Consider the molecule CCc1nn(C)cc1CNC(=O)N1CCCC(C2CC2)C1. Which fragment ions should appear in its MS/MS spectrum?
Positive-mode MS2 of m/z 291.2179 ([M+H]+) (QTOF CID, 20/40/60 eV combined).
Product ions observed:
n	m/z	Height
1	82.0652	4
2	83.0607	5
3	95.0607	12
4	108.0683	3
5	109.0763	10
6	110.0968	5
7	111.0921	75
8	123.0921	71
9	126.1282	5
10	152.1075	11
11	166.0981	100
12	291.2187	68
CCS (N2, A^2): 179.9
